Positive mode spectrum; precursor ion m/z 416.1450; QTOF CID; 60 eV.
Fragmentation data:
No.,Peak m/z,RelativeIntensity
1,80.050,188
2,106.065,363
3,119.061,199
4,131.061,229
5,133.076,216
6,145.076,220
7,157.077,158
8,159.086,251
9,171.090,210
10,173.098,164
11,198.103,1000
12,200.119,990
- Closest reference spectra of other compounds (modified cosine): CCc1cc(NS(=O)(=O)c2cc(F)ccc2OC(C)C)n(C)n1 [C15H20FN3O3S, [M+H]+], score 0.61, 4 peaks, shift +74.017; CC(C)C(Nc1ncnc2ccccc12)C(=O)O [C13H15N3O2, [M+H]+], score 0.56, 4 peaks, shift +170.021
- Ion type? [M+H]+
- Possible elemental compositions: C21H22FN3O3S (+2.7 ppm), C17H22FN3O8 (-3.3 ppm), C13H27ClF4N3O3P (-9.0 ppm), C25H22NO3P (+9.6 ppm); 162 CHNOPSFCl formulas within 10 ppm
- Based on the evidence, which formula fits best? C21H22FN3O3S
- What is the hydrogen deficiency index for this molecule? 12
- Predicted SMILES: CC(C)Oc1ccc(F)cc1S(=O)(=O)Nc1cc(C2CC2)nn1-c1ccccc1
